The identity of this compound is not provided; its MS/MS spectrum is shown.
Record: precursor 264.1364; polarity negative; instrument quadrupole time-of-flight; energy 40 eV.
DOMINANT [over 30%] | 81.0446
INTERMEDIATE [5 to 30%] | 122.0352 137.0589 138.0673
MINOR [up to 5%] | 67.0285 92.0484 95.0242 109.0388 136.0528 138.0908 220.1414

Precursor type [M-H]-; M(neutral) = 264.1364 + 1.0073 = 265.1437 Da.
Accurate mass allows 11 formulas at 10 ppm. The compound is C13H19N3O3 (+3.9 ppm, 6 rings plus double bonds).
Fragment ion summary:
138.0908 C8H12NO-, loss of C5H6N2O2
138.0673 C6H8N3O-, loss of C7H10O2
137.0589 C8H9O2-, loss of C5H9N3O
122.0352 C5H4N3O-, loss of C8H14O2
109.0388 C5H5N2O-, loss of C8H13NO2
81.0446 C4H5N2-, loss of C9H13NO3
67.0285 C3H3N2-, loss of C10H15NO3
Cleavage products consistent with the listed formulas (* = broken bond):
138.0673 *CN(*)C(=O)c1cncn1C
122.0352 *N(*)C(=O)c1cncn1C
109.0388 *C(=O)c1cncn1C
81.0446 *c1cncn1C
Our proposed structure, Cn1cncc1C(=O)N(CC(=O)O)C1CCCCC1, matches the formula C13H19N3O3.
